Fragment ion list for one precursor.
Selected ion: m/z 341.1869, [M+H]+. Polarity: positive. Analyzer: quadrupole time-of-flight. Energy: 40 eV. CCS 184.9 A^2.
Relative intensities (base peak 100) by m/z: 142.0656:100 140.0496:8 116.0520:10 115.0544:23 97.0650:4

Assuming [M+H]+, what neutral mass results? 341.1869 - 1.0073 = 340.1796 Da.
Of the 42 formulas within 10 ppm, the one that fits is C20H24N2O3 (+2.7 ppm, RDBE 10).
How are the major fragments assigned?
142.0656 C10H8N+, loss of C10H17NO3
140.0496 C10H6N+, loss of C10H19NO3
115.0544 C9H7+, loss of C11H18N2O3
97.0650 C6H9O+, loss of C14H16N2O2
Bond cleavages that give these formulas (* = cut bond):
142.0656 *C1(c2ccc(C#N)cc2)CC1
140.0496 *C1(c2ccc(C#N)cc2)CC1
115.0544 *c1ccc(C2(*)CC2)cc1
97.0650 *CC1(*)CCOCC1
Answer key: 4-(1-{2-methyl-1,9-dioxa-4-azaspiro[5.5]undecane-4-carbonyl}cyclopropyl)benzonitrile (C20H24N2O3); SMILES CC1CN(C(=O)C2(c3ccc(C#N)cc3)CC2)CC2(CCOCC2)O1
